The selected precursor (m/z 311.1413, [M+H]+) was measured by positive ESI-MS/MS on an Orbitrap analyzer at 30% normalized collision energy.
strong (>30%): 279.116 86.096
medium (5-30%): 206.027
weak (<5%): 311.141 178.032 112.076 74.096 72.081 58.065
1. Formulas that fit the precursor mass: C12H20F2N2O5 (0.0 ppm), C18H18F4 (-1.4 ppm), C15H22N2O3S (-3.5 ppm), C12H24Cl2N4O (+4.2 ppm); 18 CHNOPSFCl formulas within 5 ppm
2. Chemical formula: C15H22N2O3S
3. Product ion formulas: 279.116 C14H19N2O2S+; 206.027 C10H8NO2S+; 86.096 C5H12N+
4. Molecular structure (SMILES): CCN(CC)CC(=O)Nc1sc2c(c1C(=O)OC)CCC2
